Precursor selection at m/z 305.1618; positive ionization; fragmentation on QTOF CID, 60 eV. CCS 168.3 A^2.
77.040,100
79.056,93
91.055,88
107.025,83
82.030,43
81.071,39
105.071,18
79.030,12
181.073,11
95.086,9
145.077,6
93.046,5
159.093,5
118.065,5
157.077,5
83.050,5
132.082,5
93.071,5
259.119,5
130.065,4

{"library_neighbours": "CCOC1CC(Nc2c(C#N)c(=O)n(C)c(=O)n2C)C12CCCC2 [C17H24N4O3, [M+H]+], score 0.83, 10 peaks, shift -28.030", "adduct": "[M+H]+", "candidate_formulas": "C15H20N4O3 (+3.2 ppm), C9H22F2N4O5 (-4.3 ppm), C12H24ClF3N2O (+5.3 ppm); 22 CHNOPSFCl formulas within 10 ppm", "formula": "C15H20N4O3", "fragments": "91.055 C7H7+, 79.056 C6H7+, 77.040 C6H5+", "name": "1,3-dimethyl-6-{8-oxa-1-azaspiro[4.5]decan-1-yl}-2,4-dioxo-1,2,3,4-tetrahydropyrimidine-5-carbonitrile", "smiles": "Cn1c(N2CCCC23CCOCC3)c(C#N)c(=O)n(C)c1=O"}
